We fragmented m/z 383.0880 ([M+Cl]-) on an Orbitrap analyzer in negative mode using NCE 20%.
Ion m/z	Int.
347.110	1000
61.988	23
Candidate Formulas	C20H14F2N4 (-0.2 ppm), C22H20O2S (+0.6 ppm), C12H18F2N6O2S (+1.7 ppm), C16H26Cl2N2S (-2.2 ppm), C11H23ClF2N4O2S (-3.5 ppm); 47 CHNOPSFCl formulas within 5 ppm
Formula	C20H14F2N4
Neutral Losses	ClH (hydrogen chloride) to 347.110
Smiles	Fc1ccc(Nc2nc3ccccc3nc2Nc2ccc(F)cc2)cc1
Name	N2,N3-bis(4-fluorophenyl)quinoxaline-2,3-diamine
